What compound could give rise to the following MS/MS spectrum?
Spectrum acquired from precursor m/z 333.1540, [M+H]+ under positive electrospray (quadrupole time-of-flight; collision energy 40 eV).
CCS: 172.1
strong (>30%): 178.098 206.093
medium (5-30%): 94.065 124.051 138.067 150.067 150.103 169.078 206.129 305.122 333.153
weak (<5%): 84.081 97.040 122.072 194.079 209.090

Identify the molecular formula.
C14H19F3N4O2
SMILES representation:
CCOc1cncc(N2CCCC(C(=O)NCC(F)(F)F)C2)n1
Identify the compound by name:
1-(6-ethoxypyrazin-2-yl)-N-(2,2,2-trifluoroethyl)piperidine-3-carboxamide
